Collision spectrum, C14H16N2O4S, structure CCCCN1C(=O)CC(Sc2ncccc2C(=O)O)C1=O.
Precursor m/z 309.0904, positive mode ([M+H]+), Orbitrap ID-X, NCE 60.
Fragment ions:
138.0010|100
98.0237|29
80.0131|21
164.0167|13
57.0699|12
136.0218|12
180.0118|11
128.0166|10
110.0060|8
208.0067|5
217.0069|3
111.0139|3
